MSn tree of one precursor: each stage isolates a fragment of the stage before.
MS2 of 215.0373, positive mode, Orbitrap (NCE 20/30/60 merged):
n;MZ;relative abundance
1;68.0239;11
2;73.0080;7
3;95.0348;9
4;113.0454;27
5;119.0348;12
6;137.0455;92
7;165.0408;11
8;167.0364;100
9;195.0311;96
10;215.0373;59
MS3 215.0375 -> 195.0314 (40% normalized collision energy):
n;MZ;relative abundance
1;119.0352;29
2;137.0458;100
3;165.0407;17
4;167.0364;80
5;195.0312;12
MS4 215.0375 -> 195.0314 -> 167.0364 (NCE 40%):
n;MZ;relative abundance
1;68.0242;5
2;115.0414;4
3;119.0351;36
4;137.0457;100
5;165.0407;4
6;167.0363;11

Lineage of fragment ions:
C7H5F2N4O2+ -(FH)-> C7H4FN4O2+ -(CO)-> C6H4FN4O+
What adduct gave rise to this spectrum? [M+H]+
Molecular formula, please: C7H4F2N4O2
Enter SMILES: O=C(O)c1cnc2ncnn2c1C(F)F
